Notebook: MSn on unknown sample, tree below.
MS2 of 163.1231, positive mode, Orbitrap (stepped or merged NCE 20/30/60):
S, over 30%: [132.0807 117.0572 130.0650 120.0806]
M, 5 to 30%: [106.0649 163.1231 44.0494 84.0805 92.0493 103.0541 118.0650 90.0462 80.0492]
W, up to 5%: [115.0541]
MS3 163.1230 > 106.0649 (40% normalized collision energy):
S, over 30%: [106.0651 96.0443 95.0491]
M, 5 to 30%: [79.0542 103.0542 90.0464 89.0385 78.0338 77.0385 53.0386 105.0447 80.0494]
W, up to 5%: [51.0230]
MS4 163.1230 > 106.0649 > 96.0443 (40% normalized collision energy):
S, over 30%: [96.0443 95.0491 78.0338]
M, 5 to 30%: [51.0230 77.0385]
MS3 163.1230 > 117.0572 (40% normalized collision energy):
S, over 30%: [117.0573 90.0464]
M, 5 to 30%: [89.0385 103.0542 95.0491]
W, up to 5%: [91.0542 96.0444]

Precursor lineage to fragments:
C10H15N2+ -(C3H7N)-> C7H8N+
C10H15N2+ -(C2H8N)-> C8H7N+
Precursor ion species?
[M+H]+
Provide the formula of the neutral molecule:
C10H14N2
What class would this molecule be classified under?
Pyridines and derivatives
Biosynthetic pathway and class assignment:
Alkaloids / Nicotinic acid alkaloids
Proposed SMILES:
CNCCC=Cc1cccnc1
Molecule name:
Metanicotine
Known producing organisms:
Duboisia hopwoodii
